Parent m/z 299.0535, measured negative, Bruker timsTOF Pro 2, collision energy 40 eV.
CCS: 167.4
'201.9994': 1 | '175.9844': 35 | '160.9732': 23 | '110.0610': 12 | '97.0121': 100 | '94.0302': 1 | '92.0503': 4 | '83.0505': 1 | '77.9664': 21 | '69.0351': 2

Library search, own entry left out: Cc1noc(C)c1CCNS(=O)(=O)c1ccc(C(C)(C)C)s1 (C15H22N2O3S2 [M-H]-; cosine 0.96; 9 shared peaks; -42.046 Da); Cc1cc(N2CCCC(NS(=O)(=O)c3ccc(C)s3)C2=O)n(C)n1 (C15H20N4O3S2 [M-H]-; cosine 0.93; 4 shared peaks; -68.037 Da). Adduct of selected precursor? [M-H]-. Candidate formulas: C12H13F5OS (+0.2 ppm), C10H17ClO8 (-1.4 ppm), C12H16N2O3S2 (+1.8 ppm), C11H21ClO3S2 (-4.3 ppm), C13H9FN6S (+4.8 ppm); 61 CHNOPSFCl formulas within 10 ppm. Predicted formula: C12H16N2O3S2. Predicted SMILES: O=S(=O)(NCCc1c(C)noc1C)c1ccc(C)s1.
